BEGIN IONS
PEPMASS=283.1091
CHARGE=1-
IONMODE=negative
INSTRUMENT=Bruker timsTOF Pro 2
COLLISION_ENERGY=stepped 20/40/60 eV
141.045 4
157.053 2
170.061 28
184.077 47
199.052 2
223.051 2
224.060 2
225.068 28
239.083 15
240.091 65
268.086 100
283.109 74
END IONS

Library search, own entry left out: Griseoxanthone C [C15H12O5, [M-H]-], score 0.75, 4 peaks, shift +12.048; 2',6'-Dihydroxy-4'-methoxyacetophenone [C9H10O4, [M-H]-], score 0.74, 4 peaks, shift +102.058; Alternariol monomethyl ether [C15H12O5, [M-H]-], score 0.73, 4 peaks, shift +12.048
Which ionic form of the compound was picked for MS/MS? [M-H]-
Formula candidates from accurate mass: C16H16N2O3 (+1.0 ppm), C11H19F3N2OS (-2.3 ppm), C10H22Cl2N4O (-2.4 ppm), C7H21N6O2PS (-7.2 ppm); 32 CHNOPSFCl formulas within 10 ppm
Provide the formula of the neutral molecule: C16H16N2O3
What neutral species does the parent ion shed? CH3 (a methyl radical) to 268.086
Functional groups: methoxy; benzene ring; pyrimidine
Structure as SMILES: COc1c[nH]c(C=Cc2ccc3c(c2)CC(C)O3)nc1=O
